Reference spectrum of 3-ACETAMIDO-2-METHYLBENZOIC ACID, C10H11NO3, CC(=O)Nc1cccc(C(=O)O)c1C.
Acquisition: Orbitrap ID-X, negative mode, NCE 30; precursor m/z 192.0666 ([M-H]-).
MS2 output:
strong (>30%): 106.0657 [C7H8N-] 148.0762 [C9H10NO-]
medium (5-30%): 41.0029 [C2HO-] 58.0294 [C2H4NO-] 130.0657 [C9H8N-]
weak (<5%): 41.9981 [CNO-] 132.0449 [C8H6NO-]
